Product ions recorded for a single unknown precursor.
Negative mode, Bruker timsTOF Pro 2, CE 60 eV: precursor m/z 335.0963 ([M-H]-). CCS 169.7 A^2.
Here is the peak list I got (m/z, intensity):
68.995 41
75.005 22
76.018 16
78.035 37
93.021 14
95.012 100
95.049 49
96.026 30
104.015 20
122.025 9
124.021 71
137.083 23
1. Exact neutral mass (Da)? 336.1045
2. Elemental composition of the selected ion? C12H14F3N4O4-
3. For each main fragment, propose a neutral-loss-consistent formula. 95.012 C3H2F3-; 78.035 C5H4N-; 68.995 CF3-
4. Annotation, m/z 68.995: CF3-
5. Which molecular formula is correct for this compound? C12H15F3N4O4
6. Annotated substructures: carboxylic acid, amide, methoxy, trifluoromethyl
7. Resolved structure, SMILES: OC(=O)C1Cn2c(C)nnc2CN1C(=O)CC(OC)C(F)(F)F
8. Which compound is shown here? 3-methyl-7-(4,4,4-trifluoro-3-methoxybutanoyl)-5H,6H,7H,8H-[1,2,4]triazolo[4,3-a]pyrazine-6-carboxylic acid
